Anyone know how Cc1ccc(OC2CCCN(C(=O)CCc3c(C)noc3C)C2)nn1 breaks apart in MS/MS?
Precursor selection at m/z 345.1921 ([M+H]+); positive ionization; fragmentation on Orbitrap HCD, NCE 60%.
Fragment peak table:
56.049:69 C3H6N+
68.049:45 C4H6N+
84.080:999 C5H10N+
110.060:115 C6H8NO+
